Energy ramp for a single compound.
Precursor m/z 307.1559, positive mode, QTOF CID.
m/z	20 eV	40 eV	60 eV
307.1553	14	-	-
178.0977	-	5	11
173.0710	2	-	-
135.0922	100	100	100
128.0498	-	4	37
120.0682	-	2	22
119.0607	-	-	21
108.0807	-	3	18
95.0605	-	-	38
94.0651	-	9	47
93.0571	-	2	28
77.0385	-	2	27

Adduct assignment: [M+H]+. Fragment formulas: 178.0977 C9H12N3O+, 135.0922 C8H11N2+, 128.0498 C9H6N+, 120.0682 C7H8N2+, 119.0607 C7H7N2+, 108.0807 C7H10N+, 95.0605 C5H7N2+, 94.0651 C6H8N+. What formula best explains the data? C18H18N4O. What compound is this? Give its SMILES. Cn1ncc2c1CCCC2NC(=O)c1ccc2ccccc2n1.
